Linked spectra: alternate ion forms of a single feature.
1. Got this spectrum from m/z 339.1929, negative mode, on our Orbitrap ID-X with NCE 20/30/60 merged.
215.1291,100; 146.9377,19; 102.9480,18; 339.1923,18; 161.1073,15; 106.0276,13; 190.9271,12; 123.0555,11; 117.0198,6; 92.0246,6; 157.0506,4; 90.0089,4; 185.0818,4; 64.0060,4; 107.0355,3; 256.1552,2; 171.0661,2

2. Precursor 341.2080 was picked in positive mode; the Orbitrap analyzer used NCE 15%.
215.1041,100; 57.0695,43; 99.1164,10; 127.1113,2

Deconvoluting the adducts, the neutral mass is 340.2002 from 339.1929 as [M-H]-, 340.2007 from 341.2080 as [M+H]+.
{"formula": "C18H24N6O", "fragments": "from the [M-H]- precursor, 215.1291 C12H15N4-, 117.0198 C5HN4-, 106.0276 C4H2N4-, 92.0246 C4H2N3-, 90.0089 C4N3-", "smiles": "CCCC(CCC)C(=O)Nc1c(C#N)cnn1-c1nc(C)cc(C)n1"}
